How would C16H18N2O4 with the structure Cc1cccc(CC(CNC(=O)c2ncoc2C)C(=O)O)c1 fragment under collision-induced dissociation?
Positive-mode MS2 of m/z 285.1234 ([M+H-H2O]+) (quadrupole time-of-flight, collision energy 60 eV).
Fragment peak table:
m/e  Int.  annotation
68.0130  7.2  C3H2NO+
91.0545  100.0  C7H7+
103.0542  4.2  C8H7+
105.0707  4.6  C8H9+
110.0239  47.8  C5H4NO2+
115.0549  41.9  C9H7+
116.0620  72.9  C9H8+
127.0549  4.8  C10H7+
128.0633  12.9  C10H8+
129.0699  23.8  C10H9+
131.0862  27.6  C10H11+
159.0809  16.5  C11H11O+
Ion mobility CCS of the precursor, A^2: 164.1
